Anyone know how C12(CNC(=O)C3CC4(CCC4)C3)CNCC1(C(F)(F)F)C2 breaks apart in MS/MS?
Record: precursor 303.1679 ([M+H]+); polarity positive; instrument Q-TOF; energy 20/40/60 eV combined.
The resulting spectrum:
over 30%: [164.0688 [C7H9F3N+], 303.1688 [C15H22F3N2O+]]
5 to 30%: [95.0862 [C7H11+], 181.0955 [C7H12F3N2+], 285.1583 [C15H20F3N2+]]
up to 5%: [77.0393, 93.0705, 94.0667, 123.0811 [C8H11O+], 144.0631]
